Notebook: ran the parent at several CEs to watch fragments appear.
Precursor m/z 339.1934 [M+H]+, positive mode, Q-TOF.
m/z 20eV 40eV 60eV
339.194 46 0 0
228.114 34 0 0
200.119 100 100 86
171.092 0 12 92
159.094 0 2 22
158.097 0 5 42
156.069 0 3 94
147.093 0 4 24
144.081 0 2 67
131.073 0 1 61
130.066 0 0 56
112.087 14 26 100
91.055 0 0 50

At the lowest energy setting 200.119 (C12H14N3+) is the base peak; at the highest, 112.087 (C5H10N3+) is.
1. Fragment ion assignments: 228.114 C13H14N3O+; 200.119 C12H14N3+; 171.092 C11H11N2+; 159.094 C10H11N2+; 156.069 C10H8N2+; 112.087 C5H10N3+; 91.055 C7H7+
2. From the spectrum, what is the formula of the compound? C18H22N6O
3. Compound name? N-(1,3-dimethyl-1H-pyrazol-5-yl)-2-{[5-methyl-1-(4-methylphenyl)-1H-pyrazol-3-yl]amino}acetamide
4. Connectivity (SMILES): Cc1ccc(-n2nc(NCC(=O)Nc3cc(C)nn3C)cc2C)cc1
